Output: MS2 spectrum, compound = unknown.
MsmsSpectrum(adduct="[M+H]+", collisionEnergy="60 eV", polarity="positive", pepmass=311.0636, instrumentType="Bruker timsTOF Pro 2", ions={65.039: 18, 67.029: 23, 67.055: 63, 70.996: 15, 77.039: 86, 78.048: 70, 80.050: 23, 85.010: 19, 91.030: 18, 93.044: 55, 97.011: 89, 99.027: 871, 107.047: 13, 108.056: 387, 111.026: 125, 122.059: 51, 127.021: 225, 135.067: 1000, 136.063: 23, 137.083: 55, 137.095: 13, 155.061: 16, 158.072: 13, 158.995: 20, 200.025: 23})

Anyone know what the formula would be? C12H14N4O2S2
Structure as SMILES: Cc1cc(S(=O)(=O)Nc2c(C#N)c(C)nn2C)sc1C
